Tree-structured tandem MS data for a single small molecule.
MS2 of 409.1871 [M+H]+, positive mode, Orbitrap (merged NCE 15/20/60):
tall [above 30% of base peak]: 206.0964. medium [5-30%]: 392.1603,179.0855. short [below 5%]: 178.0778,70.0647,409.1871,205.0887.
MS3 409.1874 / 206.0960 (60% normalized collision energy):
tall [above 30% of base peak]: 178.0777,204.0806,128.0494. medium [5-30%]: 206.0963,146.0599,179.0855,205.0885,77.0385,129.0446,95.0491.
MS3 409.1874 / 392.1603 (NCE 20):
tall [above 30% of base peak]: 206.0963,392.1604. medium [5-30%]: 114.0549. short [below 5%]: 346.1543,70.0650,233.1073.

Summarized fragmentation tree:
C22H25N4O4+, minus C7H13N3O4 gives C15H12N+
C22H25N4O4+, minus H3N gives C22H22N3O4+
- Proposed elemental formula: C22H24N4O4
- Annotation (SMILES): NC(=O)NCCCC(NC(=O)Cn1c(-c2ccccc2)cc2ccccc21)C(=O)O
- Identified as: EiM08-07336
